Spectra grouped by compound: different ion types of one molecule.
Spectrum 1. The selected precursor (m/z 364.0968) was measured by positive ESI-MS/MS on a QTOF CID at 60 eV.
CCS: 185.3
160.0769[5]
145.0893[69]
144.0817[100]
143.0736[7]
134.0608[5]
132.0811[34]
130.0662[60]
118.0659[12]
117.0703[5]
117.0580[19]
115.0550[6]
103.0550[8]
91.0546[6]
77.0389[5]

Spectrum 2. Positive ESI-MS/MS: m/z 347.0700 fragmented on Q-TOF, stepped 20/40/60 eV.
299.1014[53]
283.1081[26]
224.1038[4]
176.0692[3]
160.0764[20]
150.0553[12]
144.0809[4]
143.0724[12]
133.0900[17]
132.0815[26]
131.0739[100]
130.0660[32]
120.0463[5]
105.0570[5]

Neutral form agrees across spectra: 363.0895 from 364.0968 as [M+H]+, 363.0893 from 347.0700 as [M+H-NH3]+.
Question: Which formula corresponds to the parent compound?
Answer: C16H17N3O5S
Question: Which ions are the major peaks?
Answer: from the [M+H-NH3]+ precursor, 283.1081 C16H15N2O3+, 160.0764 C10H10NO+, 132.0815 C9H10N+, 131.0739 C9H9N+, 130.0660 C9H8N+
Question: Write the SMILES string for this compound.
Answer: c1cc(S(N)(=O)=O)cc2c1N(CCOc1ccccc1[N+](=O)[O-])CC2
